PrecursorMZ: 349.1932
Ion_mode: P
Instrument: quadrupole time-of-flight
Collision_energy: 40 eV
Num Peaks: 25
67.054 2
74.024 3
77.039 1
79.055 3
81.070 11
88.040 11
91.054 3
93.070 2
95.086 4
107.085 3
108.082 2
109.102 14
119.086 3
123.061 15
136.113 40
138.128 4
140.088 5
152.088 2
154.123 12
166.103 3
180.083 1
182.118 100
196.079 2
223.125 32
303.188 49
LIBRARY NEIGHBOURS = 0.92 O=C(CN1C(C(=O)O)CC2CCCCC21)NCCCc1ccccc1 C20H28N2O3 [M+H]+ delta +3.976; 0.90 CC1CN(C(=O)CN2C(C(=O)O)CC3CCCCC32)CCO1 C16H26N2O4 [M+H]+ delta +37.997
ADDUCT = [M+H]+
CANDIDATE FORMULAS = C19H25FN2O3 (+2.9 ppm), C12H28N8S2 (-5.5 ppm), C17H25ClN6 (+8.6 ppm); 41 CHNOPSFCl formulas within 10 ppm
FORMULA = C19H25FN2O3
GROUPS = carboxylic acid, amide, tertiary amine, benzene ring, pyrrolidine, aryl fluoride
SMILES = O=C(CN1C(C(=O)O)CC2CCCCC21)NCCc1ccc(F)cc1
